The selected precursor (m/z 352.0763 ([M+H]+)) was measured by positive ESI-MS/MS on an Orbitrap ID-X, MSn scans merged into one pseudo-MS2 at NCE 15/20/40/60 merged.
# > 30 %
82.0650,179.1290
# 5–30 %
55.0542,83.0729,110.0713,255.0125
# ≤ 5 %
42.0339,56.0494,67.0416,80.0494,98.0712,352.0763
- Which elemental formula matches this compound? C14H18BrN5O
- Give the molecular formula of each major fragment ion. 255.0125 C10H12BrN2O+; 179.1290 C9H15N4+; 110.0713 C5H8N3+; 83.0729 C5H9N+; 82.0650 C5H8N+; 55.0542 C4H7+
- Equivalents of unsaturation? 8
- Detected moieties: tertiary amine, pyridine, pyrrolidine, aryl bromide
- Connectivity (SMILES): Cc1nnc(CN2CCC(Oc3ccncc3Br)C2)n1C
